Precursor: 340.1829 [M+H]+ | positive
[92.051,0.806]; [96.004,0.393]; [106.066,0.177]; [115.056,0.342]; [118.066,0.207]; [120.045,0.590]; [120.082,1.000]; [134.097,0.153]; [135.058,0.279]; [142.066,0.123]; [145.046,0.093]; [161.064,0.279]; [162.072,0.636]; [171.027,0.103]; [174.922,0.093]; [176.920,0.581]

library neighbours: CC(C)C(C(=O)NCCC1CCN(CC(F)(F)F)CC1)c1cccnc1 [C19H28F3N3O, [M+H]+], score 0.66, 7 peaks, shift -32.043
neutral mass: 339.1747
formula: C20H22FN3O
groups: amide, benzene ring, pyridine, indole, aryl fluoride
smiles: CC(C)C(C(=O)NCCc1c[nH]c2cc(F)ccc12)c1cccnc1
instrument: Bruker timsTOF Pro 2
collision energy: 60 eV
ccs: 174.1
